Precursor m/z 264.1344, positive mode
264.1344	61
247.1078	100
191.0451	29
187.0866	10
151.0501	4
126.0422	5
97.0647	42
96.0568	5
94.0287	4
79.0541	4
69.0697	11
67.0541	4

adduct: [M+H]+
formula: C13H17N3O3
precursor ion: C13H18N3O3+
fragments: 247.1078 C13H15N2O3+, 191.0451 C9H7N2O3+, 97.0647 C6H9O+
smiles: COc1ncc(NC(=O)C2CC2(C)C)cc1C(N)=O
name: 5-[(1S)-2,2-dimethylcyclopropaneamido]-2-methoxypyridine-3-carboxamide
instrument: Orbitrap ID-X, MSn scans merged into one pseudo-MS2
collision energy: stepped or merged NCE 15/20/40/60
